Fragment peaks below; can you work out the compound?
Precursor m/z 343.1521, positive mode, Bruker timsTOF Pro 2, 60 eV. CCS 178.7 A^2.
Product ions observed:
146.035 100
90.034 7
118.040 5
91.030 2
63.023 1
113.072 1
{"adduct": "[M+H]+", "formula": "C16H18N6O3", "smiles": "CCn1cc(OC2COCC2NC(=O)c2cnn3ncccc23)cn1"}
